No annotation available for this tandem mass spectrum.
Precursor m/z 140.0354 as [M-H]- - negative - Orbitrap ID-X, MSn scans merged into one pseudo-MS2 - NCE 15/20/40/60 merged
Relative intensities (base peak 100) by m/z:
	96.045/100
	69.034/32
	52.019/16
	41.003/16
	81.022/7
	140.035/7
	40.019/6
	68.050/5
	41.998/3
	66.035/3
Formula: C6H7NO3. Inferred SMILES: c1nc(CC)c(C(=O)O)o1. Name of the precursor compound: 4-ETHYL-1,3-OXAZOLE-5-CARBOXYLIC ACID.
